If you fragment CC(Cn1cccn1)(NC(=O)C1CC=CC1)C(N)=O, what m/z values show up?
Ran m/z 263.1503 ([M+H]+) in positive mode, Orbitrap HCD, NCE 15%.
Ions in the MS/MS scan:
(67.054,4%),
(124.087,30%),
(150.091,2%),
(169.108,3%),
(195.113,11%),
(218.129,62%),
(246.124,100%),
(263.150,10%)
